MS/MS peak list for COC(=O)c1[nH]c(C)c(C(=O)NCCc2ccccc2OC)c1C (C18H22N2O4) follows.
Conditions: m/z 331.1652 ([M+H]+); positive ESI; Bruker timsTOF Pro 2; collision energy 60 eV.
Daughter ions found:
strong (>30%): 148.040
medium (5-30%): 77.039 79.019 79.055 92.050 103.055 105.071 120.047
weak (<5%): 122.061 135.081 166.051
